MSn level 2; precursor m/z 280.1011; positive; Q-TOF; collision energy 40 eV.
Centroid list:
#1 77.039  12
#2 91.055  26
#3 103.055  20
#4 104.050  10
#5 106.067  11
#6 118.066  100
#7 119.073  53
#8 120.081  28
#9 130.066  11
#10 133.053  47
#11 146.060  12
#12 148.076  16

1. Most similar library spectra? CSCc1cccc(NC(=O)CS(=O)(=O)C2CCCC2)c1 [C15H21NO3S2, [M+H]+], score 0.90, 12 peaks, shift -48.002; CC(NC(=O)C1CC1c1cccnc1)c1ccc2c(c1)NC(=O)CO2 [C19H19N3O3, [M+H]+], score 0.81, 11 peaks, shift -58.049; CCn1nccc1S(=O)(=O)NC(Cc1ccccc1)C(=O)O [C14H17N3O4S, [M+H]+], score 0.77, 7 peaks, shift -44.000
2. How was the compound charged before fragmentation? [M+H]+
3. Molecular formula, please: C14H17NO3S
4. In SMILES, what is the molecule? CN(Cc1csc2ccccc12)CC(C)(O)C(=O)O
5. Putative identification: 3-{[(1-benzothiophen-3-yl)methyl](methyl)amino}-2-hydroxy-2-methylpropanoic acid
